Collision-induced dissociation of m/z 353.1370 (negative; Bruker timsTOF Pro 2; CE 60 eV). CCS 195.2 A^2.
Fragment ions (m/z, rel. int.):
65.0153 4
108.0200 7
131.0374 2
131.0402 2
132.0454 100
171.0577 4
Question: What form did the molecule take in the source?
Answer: [M-H]-
Question: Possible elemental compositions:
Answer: C17H18N6O3 (+0.7 ppm), C15H20F2N6S (+1.3 ppm), C22H20F2O2 (+3.2 ppm), C12H27ClN6S2 (+4.4 ppm), C16H23ClN4O3 (-4.5 ppm); 74 CHNOPSFCl formulas within 10 ppm
Question: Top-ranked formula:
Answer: C17H18N6O3
Question: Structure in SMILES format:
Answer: C(=O)(NCC(=O)Nc1cn[nH]c1)c1ccn(-c2cc(C)ccc2OC)n1
Question: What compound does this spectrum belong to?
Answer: 2-{[1-(2-methoxy-5-methylphenyl)-1H-pyrazol-3-yl]formamido}-N-(1H-pyrazol-4-yl)acetamide
